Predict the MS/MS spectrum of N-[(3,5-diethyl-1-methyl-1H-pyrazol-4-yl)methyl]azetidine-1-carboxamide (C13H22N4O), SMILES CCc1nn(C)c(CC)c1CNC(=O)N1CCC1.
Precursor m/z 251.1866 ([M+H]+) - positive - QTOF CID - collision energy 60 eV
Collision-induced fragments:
 ProductMz     I(rel)        Ion
--------------------------------
    83.061       0.22    C4H7N2+
    94.066       0.13     C6H8N+
    95.061       0.23    C5H7N2+
   108.069       0.20    C6H8N2+
   109.076       0.35    C6H9N2+
   111.092       0.21   C6H11N2+
   121.076       0.60    C7H9N2+
   123.092       1.00   C7H11N2+
   135.092       0.56   C8H11N2+
   137.108       0.43   C8H13N2+
   139.123       0.24   C8H15N2+
   151.123       0.31   C9H15N2+
